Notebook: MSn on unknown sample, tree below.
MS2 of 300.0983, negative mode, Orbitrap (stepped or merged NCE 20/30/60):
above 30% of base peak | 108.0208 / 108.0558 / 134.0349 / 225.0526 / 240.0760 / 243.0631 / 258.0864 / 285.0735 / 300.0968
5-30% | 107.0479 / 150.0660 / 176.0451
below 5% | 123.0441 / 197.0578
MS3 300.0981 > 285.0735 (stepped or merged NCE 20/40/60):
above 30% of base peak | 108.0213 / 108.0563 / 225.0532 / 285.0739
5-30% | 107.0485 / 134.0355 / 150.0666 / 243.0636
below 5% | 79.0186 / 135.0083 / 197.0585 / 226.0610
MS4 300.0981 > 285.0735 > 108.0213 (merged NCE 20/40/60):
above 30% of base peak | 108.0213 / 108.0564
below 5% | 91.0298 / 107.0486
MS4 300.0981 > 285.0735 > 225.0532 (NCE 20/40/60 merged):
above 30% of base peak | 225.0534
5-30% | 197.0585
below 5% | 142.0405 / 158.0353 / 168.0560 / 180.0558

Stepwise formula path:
C15H14N3O4- -(CH3)-> C14H11N3O4- -(C2H4O2)-> C12H7N3O2-
ADDUCT: [M-H]-
FORMULA: C15H15N3O4
NAME: 2-{[3-(acetylamino)-2-pyridinyl]oxy}-5-methoxybenzamide
SMILES: COc1ccc(Oc2ncccc2NC(C)=O)c(C(N)=O)c1
